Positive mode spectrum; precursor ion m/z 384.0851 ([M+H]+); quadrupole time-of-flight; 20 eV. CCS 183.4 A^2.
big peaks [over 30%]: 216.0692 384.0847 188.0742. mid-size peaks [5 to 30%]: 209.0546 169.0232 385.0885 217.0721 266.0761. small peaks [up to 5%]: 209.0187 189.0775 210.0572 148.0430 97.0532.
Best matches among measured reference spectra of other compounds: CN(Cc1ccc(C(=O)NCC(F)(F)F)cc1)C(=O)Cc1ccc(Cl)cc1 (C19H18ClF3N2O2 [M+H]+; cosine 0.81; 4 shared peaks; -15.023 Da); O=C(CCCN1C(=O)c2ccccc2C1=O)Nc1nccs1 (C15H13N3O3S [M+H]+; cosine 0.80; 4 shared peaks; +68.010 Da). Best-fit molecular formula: C16H18FN3O3S2. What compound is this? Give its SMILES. O=C(CN(C1CC1)C1CCS(=O)(=O)C1)Nc1nc2ccc(F)cc2s1.
